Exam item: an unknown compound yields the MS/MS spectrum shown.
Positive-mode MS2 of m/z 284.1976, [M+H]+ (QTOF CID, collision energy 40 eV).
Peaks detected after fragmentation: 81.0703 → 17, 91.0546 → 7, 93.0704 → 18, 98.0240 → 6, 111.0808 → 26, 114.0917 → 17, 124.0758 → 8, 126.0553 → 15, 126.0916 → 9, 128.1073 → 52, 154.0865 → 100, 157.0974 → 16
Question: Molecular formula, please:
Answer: C14H25N3O3
Question: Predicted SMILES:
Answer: CCCNC(=O)CCNC(=O)N1CCC2(CCOC2)C1
